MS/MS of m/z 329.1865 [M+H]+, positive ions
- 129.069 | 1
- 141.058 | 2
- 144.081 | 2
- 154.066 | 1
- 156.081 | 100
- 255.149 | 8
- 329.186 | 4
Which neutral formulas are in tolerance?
C12H30ClN4O2P (-0.8 ppm), C19H24N2O3 (+1.6 ppm), C17H26F2N2S (+2.3 ppm), C14H30FO5P (-6.9 ppm); 37 CHNOPSFCl formulas within 10 ppm
Best-fit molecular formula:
C19H24N2O3
Hydrogen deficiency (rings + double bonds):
9
Identify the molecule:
methyl 2-(3-{[(2-methylquinolin-6-yl)methyl]amino}oxan-3-yl)acetate
Predicted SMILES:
COC(=O)CC1(NCc2ccc3nc(C)ccc3c2)CCCOC1
MS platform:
Bruker timsTOF Pro 2
Which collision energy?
40 eV
CCS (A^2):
183.0
